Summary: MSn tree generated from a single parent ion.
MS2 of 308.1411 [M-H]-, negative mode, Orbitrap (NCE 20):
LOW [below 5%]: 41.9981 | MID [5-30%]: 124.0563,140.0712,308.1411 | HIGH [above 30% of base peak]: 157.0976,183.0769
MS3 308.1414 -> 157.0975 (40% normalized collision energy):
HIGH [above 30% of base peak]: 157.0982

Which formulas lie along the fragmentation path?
C15H19FN3O3- -(C8H6FNO)-> C7H13N2O2-
Identify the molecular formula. C15H20FN3O3
What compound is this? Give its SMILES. Cc1cc(F)cc(NC(=O)NC2CCN(CC(=O)O)CC2)c1
